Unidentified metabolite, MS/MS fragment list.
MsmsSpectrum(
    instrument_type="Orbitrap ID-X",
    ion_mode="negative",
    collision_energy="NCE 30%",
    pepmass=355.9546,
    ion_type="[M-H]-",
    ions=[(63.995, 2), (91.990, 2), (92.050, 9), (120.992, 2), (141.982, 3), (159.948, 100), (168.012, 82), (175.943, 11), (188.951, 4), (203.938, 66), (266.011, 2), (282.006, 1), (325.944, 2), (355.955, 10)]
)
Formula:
C14H9Cl2NO4S
Annotated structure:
O=C(c1cc(Cl)c(O)c(Cl)c1)N1CS(=O)(=O)c2ccccc21
Annotated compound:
Dotinurad
